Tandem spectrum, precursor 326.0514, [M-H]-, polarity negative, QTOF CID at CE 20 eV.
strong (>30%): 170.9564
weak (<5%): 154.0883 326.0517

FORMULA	C13H18BrN3O2
GROUPS	alcohol, urea, pyridine, aryl bromide
SMILES	O=C(NCC1(O)CCCCC1)Nc1ccncc1Br
NAME	1-(3-bromopyridin-4-yl)-3-[(1-hydroxycyclohexyl)methyl]urea
